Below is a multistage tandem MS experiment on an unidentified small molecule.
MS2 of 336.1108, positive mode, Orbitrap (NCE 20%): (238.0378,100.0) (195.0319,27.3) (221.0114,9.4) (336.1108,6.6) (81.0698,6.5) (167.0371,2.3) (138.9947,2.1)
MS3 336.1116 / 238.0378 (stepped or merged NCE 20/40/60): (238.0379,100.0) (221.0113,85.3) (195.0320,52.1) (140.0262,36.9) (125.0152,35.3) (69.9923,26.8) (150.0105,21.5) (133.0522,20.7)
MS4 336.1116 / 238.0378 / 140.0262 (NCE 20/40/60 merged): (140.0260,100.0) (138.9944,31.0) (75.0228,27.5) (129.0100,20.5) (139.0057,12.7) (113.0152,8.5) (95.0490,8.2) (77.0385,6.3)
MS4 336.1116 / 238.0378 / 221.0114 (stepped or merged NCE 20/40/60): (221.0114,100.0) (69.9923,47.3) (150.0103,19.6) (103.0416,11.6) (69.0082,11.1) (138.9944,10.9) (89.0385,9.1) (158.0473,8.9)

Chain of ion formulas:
C16H19ClN3O3+, minus C6H10O gives C10H9ClN3O2+, minus H3N gives C10H6ClN2O2+
Question: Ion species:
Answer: [M+H]+
Question: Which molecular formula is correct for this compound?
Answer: C16H18ClN3O3
Question: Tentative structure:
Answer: O=C(Nc1cc(-c2cccc(Cl)c2)on1)NC1CCC(O)CC1
